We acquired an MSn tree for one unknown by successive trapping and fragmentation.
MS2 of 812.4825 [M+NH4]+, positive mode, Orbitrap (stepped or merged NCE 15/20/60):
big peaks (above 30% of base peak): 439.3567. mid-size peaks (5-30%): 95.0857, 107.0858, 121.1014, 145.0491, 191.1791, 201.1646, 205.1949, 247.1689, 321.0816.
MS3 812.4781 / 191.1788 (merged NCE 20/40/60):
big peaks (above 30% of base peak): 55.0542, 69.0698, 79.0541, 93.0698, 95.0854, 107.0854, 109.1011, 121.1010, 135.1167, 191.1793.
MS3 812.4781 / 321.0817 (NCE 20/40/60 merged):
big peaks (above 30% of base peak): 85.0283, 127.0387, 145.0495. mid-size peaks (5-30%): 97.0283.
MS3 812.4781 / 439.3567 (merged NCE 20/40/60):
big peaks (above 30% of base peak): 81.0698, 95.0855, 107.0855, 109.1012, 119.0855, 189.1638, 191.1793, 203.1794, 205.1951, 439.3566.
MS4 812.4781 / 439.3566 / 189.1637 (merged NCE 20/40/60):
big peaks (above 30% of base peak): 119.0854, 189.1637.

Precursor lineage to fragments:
C42H70NO14+, minus C28H47NO14 gives C14H23+
C42H70NO14+, minus C30H53NO4 gives C12H17O10+
C42H70NO14+, minus C12H23NO12 gives C30H47O2+, minus C16H26O2 gives C14H21+
Question: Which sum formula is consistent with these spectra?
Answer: C42H66O14
Question: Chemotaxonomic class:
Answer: Lipids and lipid-like molecules / Prenol lipids
Question: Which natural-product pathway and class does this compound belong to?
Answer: Terpenoids; Triterpenoids
Question: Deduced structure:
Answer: CC1(C)CCC2(C(=O)O)CCC3(C)C(=CCC4C5(C)CCC(OC6OC(C(=O)O)C(O)C(O)C6OC6OC(CO)C(O)C(O)C6O)C(C)(C)C5CCC43C)C2C1
Question: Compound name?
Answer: Zingibroside R1
